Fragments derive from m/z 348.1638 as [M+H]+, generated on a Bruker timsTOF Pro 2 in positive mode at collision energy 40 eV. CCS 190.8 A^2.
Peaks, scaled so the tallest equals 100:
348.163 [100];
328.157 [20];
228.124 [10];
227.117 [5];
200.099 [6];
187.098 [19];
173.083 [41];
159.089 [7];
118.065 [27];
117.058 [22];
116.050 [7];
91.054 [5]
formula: C17H19F2N5O
groups: amide, aniline nitrogen, pyridine, piperazine, pyrazole
smiles: C=CCC(F)(F)C(=O)N1CCN(c2cc(-c3cccnc3)[nH]n2)CC1
